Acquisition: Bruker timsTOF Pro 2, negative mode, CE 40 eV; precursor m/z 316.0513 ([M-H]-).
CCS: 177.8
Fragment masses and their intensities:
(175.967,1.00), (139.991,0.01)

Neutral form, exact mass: 317.0585. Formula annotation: C14H17Cl2NO3. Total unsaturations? 6. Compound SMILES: c1(O)c(Cl)cc(Cl)cc1NC(=O)C1CC(C)OC(C)C1.
